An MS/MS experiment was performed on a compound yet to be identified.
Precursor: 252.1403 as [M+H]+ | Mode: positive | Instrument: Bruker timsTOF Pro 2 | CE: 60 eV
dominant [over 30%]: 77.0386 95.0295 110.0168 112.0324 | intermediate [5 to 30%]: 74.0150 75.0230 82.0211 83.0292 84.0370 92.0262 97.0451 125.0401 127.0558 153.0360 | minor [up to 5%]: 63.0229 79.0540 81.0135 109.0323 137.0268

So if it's [M+H]+, the molecule itself is 252.1403 - 1.0073 = 251.1330 Da.
Even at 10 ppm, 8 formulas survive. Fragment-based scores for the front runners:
C7H18FN7S +0.7 ppm, 59%
C14H18FNO2 +3.5 ppm, 100%
C14H21NOS -5.4 ppm, 65%
C17H17NO +8.0 ppm, 67%
C7H15F2N7O +9.6 ppm, 51%
Checked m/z 95.0295 again - fits C6H4F+ under C14H18FNO2, nothing fits under C17H17NO.
We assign C14H18FNO2, which fits the MS/MS peaks best (+3.5 ppm; RDBE = 6).
Assign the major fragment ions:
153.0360 C8H6FO2+, loss of C6H13N
125.0401 C7H6FO+, loss of C7H13NO
112.0324 C6H5FO+, loss of C8H14NO
110.0168 C6H3FO+, loss of C8H16NO
97.0451 C6H6F+, loss of C8H13NO2
95.0295 C6H4F+, loss of C8H15NO2
92.0262 C6H4O+, loss of C8H15FNO
77.0386 C6H5+, loss of C8H14FNO2; phenyl
75.0230 C6H3+, loss of C8H16FNO2
Parts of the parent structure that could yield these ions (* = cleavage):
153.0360 *C(=O)c1ccc(OC)c(F)c1
125.0401 *c1ccc(OC)c(F)c1
112.0324 *Oc1ccc(*)cc1F
110.0168 *Oc1ccc(*)cc1F
Structure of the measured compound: N-cyclohexyl-3-fluoro-4-methoxybenzamide, C14H18FNO2, COc1ccc(C(=O)NC2CCCCC2)cc1F.
